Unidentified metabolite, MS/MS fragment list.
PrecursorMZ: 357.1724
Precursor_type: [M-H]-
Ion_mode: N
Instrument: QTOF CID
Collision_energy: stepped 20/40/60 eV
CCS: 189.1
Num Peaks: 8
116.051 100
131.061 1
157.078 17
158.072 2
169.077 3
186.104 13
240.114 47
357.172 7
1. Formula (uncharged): C22H22N4O
2. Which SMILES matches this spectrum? C1CCC(c2nc3ccccc3[nH]2)N1C(=O)CCn1ccc2ccccc21
3. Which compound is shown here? 1-[2-(1H-1,3-benzodiazol-2-yl)pyrrolidin-1-yl]-3-(1H-indol-1-yl)propan-1-one
